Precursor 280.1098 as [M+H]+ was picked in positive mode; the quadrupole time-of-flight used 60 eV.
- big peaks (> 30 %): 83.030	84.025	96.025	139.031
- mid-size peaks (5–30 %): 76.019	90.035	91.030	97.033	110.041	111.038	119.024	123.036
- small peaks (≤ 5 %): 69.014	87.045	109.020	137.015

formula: C13H14FN3O3
smiles: CCOC1(c2nnc(-c3ccncc3F)o2)CCOC1
